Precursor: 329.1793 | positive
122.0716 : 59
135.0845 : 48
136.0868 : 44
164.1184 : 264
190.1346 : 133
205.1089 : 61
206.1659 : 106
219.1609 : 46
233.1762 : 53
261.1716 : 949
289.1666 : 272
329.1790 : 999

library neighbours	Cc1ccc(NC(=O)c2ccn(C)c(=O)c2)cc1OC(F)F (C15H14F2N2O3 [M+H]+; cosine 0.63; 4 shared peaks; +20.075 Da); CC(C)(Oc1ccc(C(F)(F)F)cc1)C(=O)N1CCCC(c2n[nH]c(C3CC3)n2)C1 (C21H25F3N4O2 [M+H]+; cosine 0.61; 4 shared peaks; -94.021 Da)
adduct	[M+H]+
neutral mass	328.1711
formula	C15H22F2N4O2
groups	amide; piperidine
smiles	C(=O)(COC(F)F)N1CCCC(c2nnc3n2CCCCC3)C1
name	2-(difluoromethoxy)-1-(3-{5H,6H,7H,8H,9H-[1,2,4]triazolo[4,3-a]azepin-3-yl}piperidin-1-yl)ethan-1-one
instrument	Bruker timsTOF Pro 2
collision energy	20/40/60 eV combined
ccs	171.2
